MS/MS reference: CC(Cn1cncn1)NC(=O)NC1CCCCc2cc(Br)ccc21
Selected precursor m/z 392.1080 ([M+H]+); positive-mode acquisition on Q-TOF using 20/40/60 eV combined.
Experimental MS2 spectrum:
major, above 30% of base peak: 101.072 [C4H9N2O+]; 223.013 [C11H12Br+]; 323.076 [C15H20BrN2O+]; 144.094 [C11H12+]; 129.071 [C10H9+] | moderate, 5-30%: 170.105 [C6H12N5O+]; 392.109 [C17H23BrN5O+]; 127.099 [C5H11N4+]; 153.078 [C6H9N4O+]; 128.063 [C10H8+] | minor, below 5%: 143.086 [C11H11+]
Collision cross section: 177.5
